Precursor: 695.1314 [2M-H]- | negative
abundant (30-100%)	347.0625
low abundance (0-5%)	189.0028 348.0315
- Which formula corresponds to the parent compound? C15H13FN4O3S
- Major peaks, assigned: 189.0028 C7H6FO3S-
- Output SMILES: COc1ccc(S(=O)(=O)Nc2cc(-c3ccncc3)n[nH]2)cc1F
- What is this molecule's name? 3-fluoro-4-methoxy-N-[3-(pyridin-4-yl)-1H-pyrazol-5-yl]benzene-1-sulfonamide
- MS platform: Bruker timsTOF Pro 2
- Collision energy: 40 eV
- CCS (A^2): 245.2
